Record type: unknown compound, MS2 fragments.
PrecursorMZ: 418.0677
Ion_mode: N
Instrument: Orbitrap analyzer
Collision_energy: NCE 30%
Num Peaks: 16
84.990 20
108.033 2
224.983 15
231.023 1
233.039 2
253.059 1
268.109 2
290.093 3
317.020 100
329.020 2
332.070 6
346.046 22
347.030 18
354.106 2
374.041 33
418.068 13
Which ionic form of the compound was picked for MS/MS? [M-H]-
Neutral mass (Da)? 419.0763
State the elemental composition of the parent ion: C16H15F3N3O5S-
Major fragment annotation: 374.041 C14H11F3N3O4S-; 224.983 C7H4F3O3S-; 84.990 CF3O-
What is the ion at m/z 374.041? C14H11F3N3O4S-
Candidate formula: C16H16F3N3O5S
Structure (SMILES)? CC(O)CNC(=O)c1ncc(S(=O)(=O)c2ccc(OC(F)(F)F)cc2)cc1N
